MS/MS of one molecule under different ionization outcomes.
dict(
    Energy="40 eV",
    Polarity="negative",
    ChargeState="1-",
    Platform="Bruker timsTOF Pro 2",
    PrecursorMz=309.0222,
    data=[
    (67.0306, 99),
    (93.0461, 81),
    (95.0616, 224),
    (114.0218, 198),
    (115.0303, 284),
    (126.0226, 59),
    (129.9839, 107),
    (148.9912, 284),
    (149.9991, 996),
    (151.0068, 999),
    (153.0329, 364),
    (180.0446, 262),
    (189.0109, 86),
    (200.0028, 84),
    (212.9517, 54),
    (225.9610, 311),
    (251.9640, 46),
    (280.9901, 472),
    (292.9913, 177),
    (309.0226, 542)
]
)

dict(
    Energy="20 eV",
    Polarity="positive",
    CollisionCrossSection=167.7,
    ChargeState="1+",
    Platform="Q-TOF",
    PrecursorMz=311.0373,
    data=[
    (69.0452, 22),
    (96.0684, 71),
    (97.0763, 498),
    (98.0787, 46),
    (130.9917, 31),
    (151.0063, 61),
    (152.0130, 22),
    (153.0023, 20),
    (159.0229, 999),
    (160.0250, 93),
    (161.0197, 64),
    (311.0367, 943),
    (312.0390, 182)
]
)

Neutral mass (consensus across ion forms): 310.0295 from 309.0222 as [M-H]-, 310.0300 from 311.0373 as [M+H]+
FORMULA: C12H11ClN4O2S
FRAGMENTS: from the [M-H]- precursor, 280.9901 C10H6ClN4O2S-; 151.0068 C7H4ClN2-; 149.9991 C7H3ClN2-; 148.9912 C7H2ClN2-; 115.0303 C7H3N2-
SMILES: CCn1cc(S(=O)(=O)Nc2cc(Cl)ccc2C#N)cn1
